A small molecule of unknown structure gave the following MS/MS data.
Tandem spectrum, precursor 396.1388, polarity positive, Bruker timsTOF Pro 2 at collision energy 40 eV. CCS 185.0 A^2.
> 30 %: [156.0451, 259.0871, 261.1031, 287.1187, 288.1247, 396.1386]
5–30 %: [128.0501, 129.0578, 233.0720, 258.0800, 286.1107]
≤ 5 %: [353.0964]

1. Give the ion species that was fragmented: [M+H]+
2. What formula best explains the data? C21H21N3O3S
3. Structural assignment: CN(C)S(=O)(=O)c1ccc2c(c1)N(C(=O)c1ccnc3ccccc13)CCC2
